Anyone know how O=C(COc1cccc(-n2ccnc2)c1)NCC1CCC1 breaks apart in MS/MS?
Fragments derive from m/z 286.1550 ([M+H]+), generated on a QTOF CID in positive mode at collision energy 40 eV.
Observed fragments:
132.0687 = 51% "C8H8N2+"; 160.0637 = 100% "C9H8N2O+"; 161.0711 = 63% "C9H9N2O+"; 173.0717 = 20% "C10H9N2O+"; 201.0663 = 10% "C11H9N2O2+"; 258.1242 = 61% "C14H16N3O2+"; 286.1554 = 12% "C16H20N3O2+"
